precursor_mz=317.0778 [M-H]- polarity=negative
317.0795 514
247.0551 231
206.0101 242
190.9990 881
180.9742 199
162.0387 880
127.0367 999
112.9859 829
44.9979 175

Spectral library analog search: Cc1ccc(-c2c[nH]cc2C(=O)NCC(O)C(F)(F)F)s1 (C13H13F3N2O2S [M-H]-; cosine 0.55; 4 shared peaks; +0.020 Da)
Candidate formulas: C13H16F2N2O3S (+0.3 ppm), C11H10F4N6O (-0.5 ppm), C8H17ClF2N6OS (+3.0 ppm), C9H20Cl2N4O4 (-3.4 ppm), C16H10N6O2 (-4.5 ppm); 35 CHNOPSFCl formulas within 5 ppm
Formula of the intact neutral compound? C13H16F2N2O3S
Parent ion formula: C13H15F2N2O3S-
What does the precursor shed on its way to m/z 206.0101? C6H9NO
Instrument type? Orbitrap ID-X
CE: 30% (normalized)
